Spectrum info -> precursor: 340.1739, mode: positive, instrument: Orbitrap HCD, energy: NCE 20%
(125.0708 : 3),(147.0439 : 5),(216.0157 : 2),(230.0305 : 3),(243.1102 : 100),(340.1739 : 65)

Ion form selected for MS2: [M+H]+
Possible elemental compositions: C18H26FNO2S (-0.6 ppm), C16H20F3N5 (-1.3 ppm), C13H27ClFN5S (+1.9 ppm); 15 CHNOPSFCl formulas within 5 ppm
What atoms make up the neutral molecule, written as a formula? C16H20F3N5
For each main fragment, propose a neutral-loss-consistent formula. 243.1102 C12H14F3N2+
Detected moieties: tertiary amine; aniline nitrogen; benzene ring; piperazine; trifluoromethyl
Molecular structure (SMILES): Cc1nnc(CN2CCN(c3cccc(C(F)(F)F)c3)CC2)n1C
